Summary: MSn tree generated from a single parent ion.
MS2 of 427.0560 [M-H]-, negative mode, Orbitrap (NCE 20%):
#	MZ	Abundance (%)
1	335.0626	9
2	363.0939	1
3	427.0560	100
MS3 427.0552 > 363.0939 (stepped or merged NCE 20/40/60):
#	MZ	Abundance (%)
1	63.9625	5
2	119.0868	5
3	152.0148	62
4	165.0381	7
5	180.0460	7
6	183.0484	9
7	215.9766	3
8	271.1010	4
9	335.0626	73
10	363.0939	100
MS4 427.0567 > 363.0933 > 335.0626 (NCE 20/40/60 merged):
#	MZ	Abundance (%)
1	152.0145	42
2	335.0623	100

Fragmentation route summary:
C18H20ClN2O4S2- -(O2S)-> C18H20ClN2O2S- -(C2H4)-> C16H16ClN2O2S-
1. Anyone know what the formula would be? C18H21ClN2O4S2
2. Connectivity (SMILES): Cc1cc(C)c(S(=O)(=O)Nc2ccc(Cl)c(N3CCCS3(=O)=O)c2)c(C)c1
